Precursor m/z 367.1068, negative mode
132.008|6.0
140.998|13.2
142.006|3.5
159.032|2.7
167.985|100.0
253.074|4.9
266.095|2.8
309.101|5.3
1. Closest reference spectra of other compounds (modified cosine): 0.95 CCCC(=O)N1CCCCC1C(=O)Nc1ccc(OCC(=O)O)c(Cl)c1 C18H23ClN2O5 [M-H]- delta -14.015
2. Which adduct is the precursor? [M-H]-
3. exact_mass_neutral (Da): 368.1139
4. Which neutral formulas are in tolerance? C17H21ClN2O5 (+0.5 ppm), C19H12N8O (+1.8 ppm), C11H22F2O11 (+2.9 ppm), C15H25FO5S2 (+3.6 ppm); 63 CHNOPSFCl formulas within 5 ppm
5. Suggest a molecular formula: C17H21ClN2O5
6. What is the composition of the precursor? C17H20ClN2O5-
7. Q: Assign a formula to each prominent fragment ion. 309.101 C15H18ClN2O3-, 253.074 C12H14ClN2O2-, 167.985 C7H3ClNO2-, 142.006 C6H5ClNO-, 132.008 C7H2NO2-
8. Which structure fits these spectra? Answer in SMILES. CCC(=O)N1CCCCC1C(=O)Nc1ccc(OCC(=O)O)c(Cl)c1
9. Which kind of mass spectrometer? Orbitrap ID-X
10. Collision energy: NCE 60
